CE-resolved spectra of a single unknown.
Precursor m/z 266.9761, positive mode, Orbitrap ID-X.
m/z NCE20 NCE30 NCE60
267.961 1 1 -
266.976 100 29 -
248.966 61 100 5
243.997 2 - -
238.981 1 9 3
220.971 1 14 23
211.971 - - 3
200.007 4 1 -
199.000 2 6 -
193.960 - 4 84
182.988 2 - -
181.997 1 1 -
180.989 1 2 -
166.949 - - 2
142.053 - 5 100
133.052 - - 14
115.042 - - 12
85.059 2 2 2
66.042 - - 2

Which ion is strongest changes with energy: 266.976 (C10H8BrN2O2+) at the low end, 142.053 (C9H6N2+) at the high end.
{"adduct": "[M+H]+", "fragments": "248.966 C10H6BrN2O+; 220.971 C9H6BrN2+; 142.053 C9H6N2+", "formula": "C10H7BrN2O2", "smiles": "OC(=O)c1cccc(-n2cc(Br)cn2)c1"}
